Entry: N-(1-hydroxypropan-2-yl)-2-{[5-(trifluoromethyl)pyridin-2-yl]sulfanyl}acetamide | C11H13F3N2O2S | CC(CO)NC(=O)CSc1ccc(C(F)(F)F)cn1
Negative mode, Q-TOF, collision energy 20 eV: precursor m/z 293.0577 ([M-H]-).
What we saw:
strong (>30%): 90.9863 192.0102
medium (5-30%): 151.9978
weak (<5%): 293.0596
